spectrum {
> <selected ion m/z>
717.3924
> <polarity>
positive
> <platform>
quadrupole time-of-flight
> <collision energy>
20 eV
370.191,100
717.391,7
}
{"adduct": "[2M+Na]+", "formula": "C19H26FN3O2", "precursor_ion": "C38H52F2N6NaO4+"}
